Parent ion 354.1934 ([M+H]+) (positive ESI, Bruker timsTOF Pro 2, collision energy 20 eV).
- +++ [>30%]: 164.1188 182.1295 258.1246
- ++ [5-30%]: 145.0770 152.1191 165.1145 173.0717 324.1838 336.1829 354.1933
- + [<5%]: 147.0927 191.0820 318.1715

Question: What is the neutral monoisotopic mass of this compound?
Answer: 353.1852
Question: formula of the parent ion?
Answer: C19H24N5O2+
Question: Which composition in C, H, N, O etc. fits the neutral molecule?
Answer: C19H23N5O2
Question: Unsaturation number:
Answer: 11
Question: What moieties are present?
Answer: amide, benzene ring, pyrazole
Question: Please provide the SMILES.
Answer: Cc1nn(C)cc1C1OCCC1NC(=O)Cc1nn(C)c2ccccc12
